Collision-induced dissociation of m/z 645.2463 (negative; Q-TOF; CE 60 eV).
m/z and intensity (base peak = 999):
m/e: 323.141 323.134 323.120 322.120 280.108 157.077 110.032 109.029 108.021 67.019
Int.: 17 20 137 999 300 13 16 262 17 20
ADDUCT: [2M-H]-
FORMULA: C18H17N3O3
SMILES: Cn1cc(-c2cccc(CNC(=O)c3cc(O)cc(O)c3)c2)cn1
